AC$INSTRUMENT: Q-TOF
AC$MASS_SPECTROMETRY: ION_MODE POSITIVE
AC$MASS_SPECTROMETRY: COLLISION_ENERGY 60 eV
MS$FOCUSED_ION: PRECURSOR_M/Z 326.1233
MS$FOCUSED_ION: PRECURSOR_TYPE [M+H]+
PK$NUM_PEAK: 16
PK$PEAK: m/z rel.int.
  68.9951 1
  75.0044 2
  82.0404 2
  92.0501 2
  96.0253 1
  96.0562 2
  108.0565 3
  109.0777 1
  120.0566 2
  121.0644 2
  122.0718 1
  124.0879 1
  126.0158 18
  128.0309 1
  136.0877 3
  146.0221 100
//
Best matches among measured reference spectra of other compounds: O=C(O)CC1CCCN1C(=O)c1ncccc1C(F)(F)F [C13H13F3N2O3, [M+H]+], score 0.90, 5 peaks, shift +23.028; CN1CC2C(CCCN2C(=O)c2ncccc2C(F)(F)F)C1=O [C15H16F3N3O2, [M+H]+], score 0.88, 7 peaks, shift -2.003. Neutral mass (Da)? 325.1150. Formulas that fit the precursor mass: C14H14F3N5O (+3.0 ppm), C16H23NO2S2 (-3.1 ppm), C8H16F5N5O3 (-4.0 ppm), C8H17ClFN9O2 (-5.4 ppm), C11H20F5NO2S (+7.8 ppm); 45 CHNOPSFCl formulas within 10 ppm. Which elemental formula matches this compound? C14H14F3N5O. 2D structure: O=C(c1ncccc1C(F)(F)F)N1CCCC(c2nnc[nH]2)C1. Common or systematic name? 2-[3-(4H-1,2,4-triazol-3-yl)piperidine-1-carbonyl]-3-(trifluoromethyl)pyridine.
